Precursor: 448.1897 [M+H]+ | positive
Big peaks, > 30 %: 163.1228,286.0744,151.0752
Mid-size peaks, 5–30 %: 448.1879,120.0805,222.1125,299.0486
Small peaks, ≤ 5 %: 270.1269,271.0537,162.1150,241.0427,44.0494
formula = C22H29N3O5S
fragments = 286.0744 C12H16NO5S+, 222.1125 C12H16NO3+, 163.1228 C10H15N2+, 151.0752 C9H11O2+, 120.0805 C8H10N+
smiles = COc1ccc(CC(=O)NCCS(=O)(=O)N2CCN(c3ccccc3)CC2)cc1OC
instrument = Orbitrap ID-X
collision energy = merged NCE 20/30/60
